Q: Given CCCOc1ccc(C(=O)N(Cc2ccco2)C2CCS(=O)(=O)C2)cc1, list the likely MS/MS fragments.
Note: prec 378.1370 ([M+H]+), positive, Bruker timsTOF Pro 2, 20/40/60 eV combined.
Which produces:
81.0339 100
93.0340 4
121.0293 48
163.0761 81
Ion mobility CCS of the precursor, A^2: 191.8
